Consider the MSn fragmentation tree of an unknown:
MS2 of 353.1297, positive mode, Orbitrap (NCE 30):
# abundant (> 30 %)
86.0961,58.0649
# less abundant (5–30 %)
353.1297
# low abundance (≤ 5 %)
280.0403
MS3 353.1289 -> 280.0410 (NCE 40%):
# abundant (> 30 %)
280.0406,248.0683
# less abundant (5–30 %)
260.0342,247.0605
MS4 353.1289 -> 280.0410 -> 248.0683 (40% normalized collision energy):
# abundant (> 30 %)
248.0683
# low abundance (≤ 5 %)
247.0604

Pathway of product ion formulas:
C18H20F3N2S+ -(C4H11N)-> C14H9F3NS+ -(S)-> C14H9F3N+
{"adduct": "[M+H]+", "formula": "C18H19F3N2S", "class": "Benzothiazines / Phenothiazines", "name": "triflupromazine", "smiles": "CN(C)CCCN1c2ccccc2Sc2ccc(C(F)(F)F)cc21"}
